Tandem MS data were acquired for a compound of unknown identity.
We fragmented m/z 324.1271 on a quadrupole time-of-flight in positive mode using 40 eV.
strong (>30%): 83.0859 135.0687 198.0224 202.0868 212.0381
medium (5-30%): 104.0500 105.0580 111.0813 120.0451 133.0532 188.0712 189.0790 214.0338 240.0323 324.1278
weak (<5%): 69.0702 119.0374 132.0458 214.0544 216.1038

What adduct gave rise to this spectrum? [M+H]+
Monoisotopic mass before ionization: 323.1191
Ion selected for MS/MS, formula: C16H22NO4S+
Which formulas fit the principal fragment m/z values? 212.0381 C9H10NO3S+; 135.0687 C8H9NO+; 83.0859 C6H11+
Determine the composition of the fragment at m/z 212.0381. C9H10NO3S+
Q: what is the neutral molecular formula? C16H21NO4S
Unsaturation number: 7
List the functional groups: amide; benzene ring
Molecular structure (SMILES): S(C)(=O)(=O)c1ccc2c(c1)N(C(=O)C(C)CC(=C)C)CCO2
